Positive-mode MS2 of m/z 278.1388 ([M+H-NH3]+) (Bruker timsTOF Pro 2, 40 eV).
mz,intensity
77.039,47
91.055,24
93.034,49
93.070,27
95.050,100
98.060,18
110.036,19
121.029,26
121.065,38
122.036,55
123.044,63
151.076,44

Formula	C15H22N2O4
Rdbe	6
Smiles	CCOc1ccccc1OCC(=O)NCC(C)(C)C(N)=O
